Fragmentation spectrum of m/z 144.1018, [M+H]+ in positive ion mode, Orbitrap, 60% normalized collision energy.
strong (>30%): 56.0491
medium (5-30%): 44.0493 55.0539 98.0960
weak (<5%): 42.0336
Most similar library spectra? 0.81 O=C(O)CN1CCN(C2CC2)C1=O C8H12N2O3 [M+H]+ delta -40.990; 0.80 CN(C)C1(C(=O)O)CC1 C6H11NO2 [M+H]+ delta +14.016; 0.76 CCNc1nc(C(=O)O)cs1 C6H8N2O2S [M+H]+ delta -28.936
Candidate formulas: C7H13NO2 (-0.7 ppm)
Identify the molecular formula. C7H13NO2
Which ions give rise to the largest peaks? 98.0960 C6H12N+; 56.0491 C3H6N+; 55.0539 C4H7+; 44.0493 C2H6N+
Output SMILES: CC1CN(C(C)C(=O)O)C1
